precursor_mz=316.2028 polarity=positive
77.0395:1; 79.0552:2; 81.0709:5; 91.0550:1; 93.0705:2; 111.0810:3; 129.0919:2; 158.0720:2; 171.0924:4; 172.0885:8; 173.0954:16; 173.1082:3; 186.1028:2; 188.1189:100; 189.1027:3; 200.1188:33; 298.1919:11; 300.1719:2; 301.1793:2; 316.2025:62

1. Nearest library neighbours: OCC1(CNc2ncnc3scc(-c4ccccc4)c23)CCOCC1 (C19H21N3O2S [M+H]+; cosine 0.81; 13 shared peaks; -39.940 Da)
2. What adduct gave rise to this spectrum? [M+H]+
3. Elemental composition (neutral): C18H25N3O2
4. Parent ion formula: C18H26N3O2+
5. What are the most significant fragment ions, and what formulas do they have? 298.1919 C18H24N3O+, 200.1188 C12H14N3+, 188.1189 C11H14N3+, 172.0885 C10H10N3+, 171.0924 C11H11N2+, 81.0709 C6H9+
6. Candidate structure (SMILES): CC(C)c1ccc2ncnc(NCC3(CO)CCOCC3)c2c1
7. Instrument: Bruker timsTOF Pro 2
8. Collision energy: 40 eV
9. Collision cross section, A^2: 180.1
